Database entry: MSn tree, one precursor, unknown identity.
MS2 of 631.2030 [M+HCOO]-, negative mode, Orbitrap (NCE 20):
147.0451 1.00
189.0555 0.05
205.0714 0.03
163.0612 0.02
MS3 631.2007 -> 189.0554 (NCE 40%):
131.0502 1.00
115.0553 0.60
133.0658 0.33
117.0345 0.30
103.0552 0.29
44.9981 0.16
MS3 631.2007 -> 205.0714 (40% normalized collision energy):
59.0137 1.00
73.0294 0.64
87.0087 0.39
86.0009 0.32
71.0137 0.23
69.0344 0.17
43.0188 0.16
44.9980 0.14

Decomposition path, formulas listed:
C31H35O14- -(C20H26O11)-> C11H9O3-
C31H35O14- -(C23H22O8)-> C8H13O6-
FORMULA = C30H34O12
SMILES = C(=CC(=O)OC1OC(COC2OC(C)C(O)C(OC(=O)C=Cc3ccccc3)C2O)C(O)C(O)C1O)c1ccccc1
